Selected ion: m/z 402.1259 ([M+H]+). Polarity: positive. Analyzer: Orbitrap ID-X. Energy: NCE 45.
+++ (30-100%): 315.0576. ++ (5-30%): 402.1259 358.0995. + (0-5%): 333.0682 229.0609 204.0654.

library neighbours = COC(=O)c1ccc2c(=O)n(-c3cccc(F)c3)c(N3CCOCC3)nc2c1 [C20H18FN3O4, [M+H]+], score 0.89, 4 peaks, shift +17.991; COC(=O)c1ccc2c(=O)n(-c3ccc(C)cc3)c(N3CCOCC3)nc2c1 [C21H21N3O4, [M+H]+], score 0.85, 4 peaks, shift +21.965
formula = C20H17F2N3O4
fragments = 358.0995 C18H14F2N3O3+; 315.0576 C16H9F2N2O3+
groups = ester, methoxy, benzene ring, morpholine, pyrimidine, aryl fluoride
smiles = C1COCCN1c1nc2cc(C(=O)OC)ccc2c(=O)n1-c1cc(F)cc(F)c1
name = METHYL 3-(3,5-DIFLUOROPHENYL)-2-(MORPHOLIN-4-YL)-4-OXO-3,4-DIHYDROQUINAZOLINE-7-CARBOXYLATE
